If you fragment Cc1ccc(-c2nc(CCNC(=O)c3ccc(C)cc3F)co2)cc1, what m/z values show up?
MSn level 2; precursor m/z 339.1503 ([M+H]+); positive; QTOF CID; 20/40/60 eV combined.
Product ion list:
30-100%: m/z 339.151 [C20H20FN2O2+] / 186.092 / 137.040 [C8H6FO+] / 118.066 [C8H8N+]
5-30%: m/z 158.097 [C11H12N+] / 119.060 / 109.045 [C7H6F+] / 83.029 / 69.034
Collision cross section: 181.1
